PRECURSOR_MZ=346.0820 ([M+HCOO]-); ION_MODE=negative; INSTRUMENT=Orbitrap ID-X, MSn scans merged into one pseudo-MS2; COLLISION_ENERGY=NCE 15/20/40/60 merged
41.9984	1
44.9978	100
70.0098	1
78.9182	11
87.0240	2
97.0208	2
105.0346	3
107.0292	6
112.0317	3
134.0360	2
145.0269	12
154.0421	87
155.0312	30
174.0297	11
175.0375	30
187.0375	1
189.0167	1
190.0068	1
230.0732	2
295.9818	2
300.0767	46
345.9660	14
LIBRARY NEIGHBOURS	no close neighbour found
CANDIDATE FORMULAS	C13H11F4N3O (-0.1 ppm), C8H17F2N5OS2 (-1.5 ppm), C11H16FN5S2 (+2.3 ppm), C16H10F3N3 (+3.7 ppm), C10H21ClFN3S2 (-3.8 ppm); 24 CHNOPSFCl formulas within 5 ppm
FORMULA	C13H11F4N3O
PRECURSOR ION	C14H12F4N3O3-
SMILES	OC(CNc1ncc(F)cn1)c1ccc(C(F)(F)F)cc1
NAME	2-[(5-fluoropyrimidin-2-yl)amino]-1-[4-(trifluoromethyl)phenyl]ethan-1-ol
